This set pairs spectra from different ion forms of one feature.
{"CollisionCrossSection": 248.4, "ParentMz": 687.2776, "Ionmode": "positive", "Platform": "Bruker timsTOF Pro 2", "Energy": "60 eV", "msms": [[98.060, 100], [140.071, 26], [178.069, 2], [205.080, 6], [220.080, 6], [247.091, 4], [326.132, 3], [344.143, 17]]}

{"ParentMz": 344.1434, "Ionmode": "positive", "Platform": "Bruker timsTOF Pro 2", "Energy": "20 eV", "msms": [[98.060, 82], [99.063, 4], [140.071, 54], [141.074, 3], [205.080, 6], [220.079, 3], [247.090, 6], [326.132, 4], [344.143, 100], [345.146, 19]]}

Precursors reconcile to 343.1352 from 687.2776 as [2M+H]+, 343.1361 from 344.1434 as [M+H]+.
FORMULA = C18H21N3O2S
FRAGMENTS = from the [M+H]+ precursor, 326.132 C18H20N3OS+, 247.090 C13H15N2OS+, 205.080 C11H13N2S+, 140.071 C7H10NO2+, 98.060 C5H8NO+
SMILES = O=C(CC1CCCC(=O)N1)Nc1nc2c3c(ccc2s1)CCCC3
NAME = N-{6H,7H,8H,9H-naphtho[1,2-d][1,3]thiazol-2-yl}-2-(6-oxopiperidin-2-yl)acetamide
